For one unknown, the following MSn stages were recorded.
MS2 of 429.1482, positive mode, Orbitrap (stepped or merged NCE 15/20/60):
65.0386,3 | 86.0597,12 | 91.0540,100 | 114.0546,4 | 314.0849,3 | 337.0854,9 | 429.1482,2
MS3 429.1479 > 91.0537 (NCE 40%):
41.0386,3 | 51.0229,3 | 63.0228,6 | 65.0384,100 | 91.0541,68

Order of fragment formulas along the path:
C22H25N2O5S+ -(C15H18N2O5S)-> C7H7+
How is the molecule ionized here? [M+H]+
Identify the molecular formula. C22H24N2O5S
Canonical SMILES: CCN1C(C(=O)N2CCOCC2)=C(OCc2ccccc2)c2ccccc2S1(=O)=O
